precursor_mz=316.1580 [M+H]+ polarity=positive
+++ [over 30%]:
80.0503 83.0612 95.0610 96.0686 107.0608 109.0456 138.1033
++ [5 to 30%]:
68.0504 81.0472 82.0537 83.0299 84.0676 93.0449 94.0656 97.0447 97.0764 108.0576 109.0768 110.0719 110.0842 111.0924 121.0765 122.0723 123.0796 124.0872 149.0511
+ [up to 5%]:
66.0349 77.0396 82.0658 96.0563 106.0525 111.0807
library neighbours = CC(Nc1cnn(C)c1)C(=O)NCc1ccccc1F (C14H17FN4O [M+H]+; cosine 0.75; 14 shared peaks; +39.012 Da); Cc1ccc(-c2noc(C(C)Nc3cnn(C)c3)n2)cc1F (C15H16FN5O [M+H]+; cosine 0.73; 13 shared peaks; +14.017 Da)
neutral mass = 315.1495
formula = C16H18FN5O
fragments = 124.0872 C6H10N3+; 109.0456 C7H6F+; 107.0608 C6H7N2+; 97.0764 C5H9N2+; 83.0612 C4H7N2+
diagnostic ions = 109.0456 = fluorobenzyl
smiles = Cc1ccc(-c2noc(C(C)Nc3cnn(C)c3C)n2)cc1F
instrument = Bruker timsTOF Pro 2
collision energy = 60 eV
ccs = 183.1
